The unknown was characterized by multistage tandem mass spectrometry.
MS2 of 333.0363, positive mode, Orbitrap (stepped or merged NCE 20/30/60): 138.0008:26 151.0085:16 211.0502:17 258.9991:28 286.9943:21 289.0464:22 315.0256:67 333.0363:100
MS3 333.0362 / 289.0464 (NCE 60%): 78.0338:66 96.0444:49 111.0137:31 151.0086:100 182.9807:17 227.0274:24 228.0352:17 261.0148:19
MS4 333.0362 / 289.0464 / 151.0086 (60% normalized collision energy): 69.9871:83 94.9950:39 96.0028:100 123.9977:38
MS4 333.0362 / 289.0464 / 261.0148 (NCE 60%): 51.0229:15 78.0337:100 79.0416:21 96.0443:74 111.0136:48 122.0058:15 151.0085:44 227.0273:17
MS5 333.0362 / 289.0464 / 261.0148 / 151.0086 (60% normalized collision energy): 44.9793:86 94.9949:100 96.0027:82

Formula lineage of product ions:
C15H13N2O3S2+, minus CO2 gives C14H13N2OS2+, minus C7H8NS gives C7H5NOS+
C15H13N2O3S2+, minus CO2 gives C14H13N2OS2+, minus C2H4 gives C12H9N2OS2+, minus C5H4NS gives C7H5NOS+
- Ion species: [M+H]+
- Chemical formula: C15H12N2O3S2
- Structure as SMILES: CCOc1ccc2nc(Sc3ncccc3C(=O)O)sc2c1
